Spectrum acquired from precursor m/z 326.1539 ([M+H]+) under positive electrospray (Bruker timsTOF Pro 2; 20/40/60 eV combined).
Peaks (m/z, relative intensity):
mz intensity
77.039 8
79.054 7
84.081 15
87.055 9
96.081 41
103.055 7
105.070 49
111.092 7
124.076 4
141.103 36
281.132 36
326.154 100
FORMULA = C15H23N3O3S
SMILES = NC(=O)CN1CCC(NS(=O)(=O)CCc2ccccc2)CC1
